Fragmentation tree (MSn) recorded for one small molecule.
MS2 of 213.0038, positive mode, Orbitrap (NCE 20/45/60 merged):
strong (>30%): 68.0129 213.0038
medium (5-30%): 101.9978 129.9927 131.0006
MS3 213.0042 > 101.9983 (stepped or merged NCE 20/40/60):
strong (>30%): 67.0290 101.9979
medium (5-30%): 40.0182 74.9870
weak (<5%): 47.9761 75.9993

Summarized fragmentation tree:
C6H5ClF3N2O+ -(C3H2F3O)-> C3H3ClN2+
{"adduct": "[M+H]+", "formula": "C6H4ClF3N2O", "smiles": "FC(F)(F)COc1cnnc(Cl)c1"}
